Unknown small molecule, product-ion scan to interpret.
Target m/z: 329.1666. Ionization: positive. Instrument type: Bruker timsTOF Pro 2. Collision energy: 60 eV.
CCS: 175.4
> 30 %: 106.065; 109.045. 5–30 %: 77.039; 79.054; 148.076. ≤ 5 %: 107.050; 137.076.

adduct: [M+H]+
neutral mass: 328.1587
precursor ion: C19H22FN2O2+
fragments: 148.076 C9H10NO+; 109.045 C7H6F+; 106.065 C7H8N+; 79.054 C6H7+; 77.039 C6H5+
diagnostic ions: 109.045 = fluorobenzyl, 77.039 = phenyl
formula: C19H21FN2O2
rdbe: 10
groups: amide, benzene ring, aryl fluoride
smiles: CC(=O)Nc1cccc(CNC(=O)C(C)(C)c2ccccc2F)c1
name: N-[(3-acetamidophenyl)methyl]-2-(2-fluorophenyl)-2-methylpropanamide
